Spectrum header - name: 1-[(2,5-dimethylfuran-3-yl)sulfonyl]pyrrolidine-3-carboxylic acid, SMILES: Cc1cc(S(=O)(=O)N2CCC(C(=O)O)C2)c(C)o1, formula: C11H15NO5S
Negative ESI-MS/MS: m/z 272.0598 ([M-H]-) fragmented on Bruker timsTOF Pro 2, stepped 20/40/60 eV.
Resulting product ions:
228.070 100
134.028 51
272.060 19
63.963 10
64.971 9
95.050 5
174.023 3
Collision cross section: 158.2
